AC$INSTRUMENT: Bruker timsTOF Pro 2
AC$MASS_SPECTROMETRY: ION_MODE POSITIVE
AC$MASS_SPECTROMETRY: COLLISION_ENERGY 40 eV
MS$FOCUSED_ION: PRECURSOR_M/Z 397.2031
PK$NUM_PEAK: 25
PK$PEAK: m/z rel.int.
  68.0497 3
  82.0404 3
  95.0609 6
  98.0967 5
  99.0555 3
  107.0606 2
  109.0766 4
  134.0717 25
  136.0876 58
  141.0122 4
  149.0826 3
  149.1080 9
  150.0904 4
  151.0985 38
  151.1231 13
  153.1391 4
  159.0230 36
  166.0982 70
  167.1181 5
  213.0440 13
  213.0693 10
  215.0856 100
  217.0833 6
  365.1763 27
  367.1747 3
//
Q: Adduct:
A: [M+H]+
Q: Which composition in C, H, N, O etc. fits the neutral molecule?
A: C17H28N6O3S
Q: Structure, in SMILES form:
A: COCc1nc2n(n1)CCCC2NS(=O)(=O)c1c(C)nn(CC(C)C)c1C
